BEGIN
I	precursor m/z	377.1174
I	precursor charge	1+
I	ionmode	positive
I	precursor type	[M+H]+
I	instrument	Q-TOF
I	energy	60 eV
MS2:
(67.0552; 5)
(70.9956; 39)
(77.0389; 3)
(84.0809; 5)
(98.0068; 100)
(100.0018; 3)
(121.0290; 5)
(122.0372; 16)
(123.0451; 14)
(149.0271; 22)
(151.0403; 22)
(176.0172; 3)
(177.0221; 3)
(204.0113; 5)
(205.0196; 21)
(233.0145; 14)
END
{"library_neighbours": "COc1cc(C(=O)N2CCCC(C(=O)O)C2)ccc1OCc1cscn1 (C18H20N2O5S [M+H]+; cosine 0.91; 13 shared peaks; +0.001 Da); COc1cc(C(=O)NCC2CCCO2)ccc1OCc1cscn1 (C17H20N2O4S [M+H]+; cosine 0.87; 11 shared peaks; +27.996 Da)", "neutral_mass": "376.1093", "candidate_formulas": "C18H20N2O5S (+2.2 ppm), C10H16F4N6O5 (-4.5 ppm), C17H23F2O3PS (+7.4 ppm); 135 CHNOPSFCl formulas within 10 ppm", "formula": "C18H20N2O5S", "precursor_ion": "C18H21N2O5S+", "fragments": "205.0196 C10H7NO2S+; 151.0403 C8H7O3+; 98.0068 C4H4NS+", "smiles": "COc1cc(C(=O)N2CCC(C(=O)O)CC2)ccc1OCc1cscn1"}
